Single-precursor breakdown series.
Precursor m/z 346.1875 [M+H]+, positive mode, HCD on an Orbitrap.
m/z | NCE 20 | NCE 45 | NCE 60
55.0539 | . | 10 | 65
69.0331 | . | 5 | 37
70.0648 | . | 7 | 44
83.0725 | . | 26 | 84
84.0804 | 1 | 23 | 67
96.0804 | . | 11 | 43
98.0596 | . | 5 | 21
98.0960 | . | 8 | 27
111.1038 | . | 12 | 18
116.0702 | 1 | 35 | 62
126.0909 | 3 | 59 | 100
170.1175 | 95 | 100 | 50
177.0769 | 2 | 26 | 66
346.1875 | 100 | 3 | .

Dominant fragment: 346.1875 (C17H24N5O3+) at low energy, 126.0909 (C7H12NO+) at high energy.
{"fragments": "177.0769 C8H9N4O+, 170.1175 C9H16NO2+, 126.0909 C7H12NO+, 116.0702 C5H10NO2+, 111.1038 C7H13N+, 98.0960 C6H12N+, 98.0596 C5H8NO+, 96.0804 C6H10N+", "formula": "C17H23N5O3", "smiles": "Cn1cc(-c2cnc(OC3CCN(C4COCC4O)CC3)nc2)cn1"}
